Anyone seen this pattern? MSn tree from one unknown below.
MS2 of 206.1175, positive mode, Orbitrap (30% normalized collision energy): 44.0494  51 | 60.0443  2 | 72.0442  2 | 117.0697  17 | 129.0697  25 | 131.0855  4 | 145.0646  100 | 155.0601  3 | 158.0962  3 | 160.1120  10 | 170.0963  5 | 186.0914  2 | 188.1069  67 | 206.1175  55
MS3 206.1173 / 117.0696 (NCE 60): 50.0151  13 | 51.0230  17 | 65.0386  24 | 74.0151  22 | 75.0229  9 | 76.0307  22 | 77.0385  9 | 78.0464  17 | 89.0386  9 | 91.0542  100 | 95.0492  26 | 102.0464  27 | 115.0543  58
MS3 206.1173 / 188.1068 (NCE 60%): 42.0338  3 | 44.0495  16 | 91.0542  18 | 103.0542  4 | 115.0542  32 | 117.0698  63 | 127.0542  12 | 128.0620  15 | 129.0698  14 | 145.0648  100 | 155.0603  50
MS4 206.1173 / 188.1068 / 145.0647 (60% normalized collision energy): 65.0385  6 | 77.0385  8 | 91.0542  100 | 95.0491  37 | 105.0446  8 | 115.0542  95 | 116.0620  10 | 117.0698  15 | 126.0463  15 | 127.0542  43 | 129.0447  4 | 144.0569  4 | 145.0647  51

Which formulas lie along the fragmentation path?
C12H16NO2+, minus C3H7NO2 gives C9H9+
C12H16NO2+, minus H2O gives C12H14NO+, minus C2H5N gives C10H9O+
Adduct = [M+H]+
Formula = C12H15NO2
Smiles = CN1CC(C(=O)O)C(c2ccccc2)C1
